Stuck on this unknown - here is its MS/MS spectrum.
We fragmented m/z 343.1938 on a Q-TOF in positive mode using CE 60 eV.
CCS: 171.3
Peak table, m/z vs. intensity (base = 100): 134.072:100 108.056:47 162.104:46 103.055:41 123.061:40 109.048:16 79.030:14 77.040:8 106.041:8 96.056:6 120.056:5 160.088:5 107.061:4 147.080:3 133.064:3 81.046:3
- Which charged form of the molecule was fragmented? [M+H]+
- Molecular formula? C19H23FN4O
- What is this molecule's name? 3-(3-fluorophenyl)-N-[1-(pyrimidin-2-yl)piperidin-3-yl]butanamide
- Best-matching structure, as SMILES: c1(C(C)CC(=O)NC2CCCN(c3ncccn3)C2)cccc(F)c1
